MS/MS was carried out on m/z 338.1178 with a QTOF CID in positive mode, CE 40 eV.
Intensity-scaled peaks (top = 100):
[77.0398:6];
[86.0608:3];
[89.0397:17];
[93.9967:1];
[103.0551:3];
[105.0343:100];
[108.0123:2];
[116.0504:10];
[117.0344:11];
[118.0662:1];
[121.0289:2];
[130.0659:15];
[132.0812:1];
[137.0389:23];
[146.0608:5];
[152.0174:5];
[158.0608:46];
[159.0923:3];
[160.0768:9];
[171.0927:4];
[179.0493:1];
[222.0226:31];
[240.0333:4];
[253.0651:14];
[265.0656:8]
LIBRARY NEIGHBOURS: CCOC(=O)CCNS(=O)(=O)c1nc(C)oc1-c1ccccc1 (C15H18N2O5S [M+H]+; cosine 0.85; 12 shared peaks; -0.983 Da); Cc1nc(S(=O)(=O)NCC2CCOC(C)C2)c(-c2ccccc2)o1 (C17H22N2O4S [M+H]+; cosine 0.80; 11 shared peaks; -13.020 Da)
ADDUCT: [M+H]+
FORMULA: C15H19N3O4S
FRAGMENTS: 253.0651 C11H13N2O3S+, 222.0226 C10H8NO3S+, 158.0608 C10H8NO+, 130.0659 C9H8N+, 116.0504 C8H6N+
GROUPS: amide, sulfonamide, benzene ring
SMILES: CNC(=O)CCN(C)S(=O)(=O)c1nc(C)oc1-c1ccccc1
NAME: N-methyl-3-(N-methyl-2-methyl-5-phenyl-1,3-oxazole-4-sulfonamido)propanamide
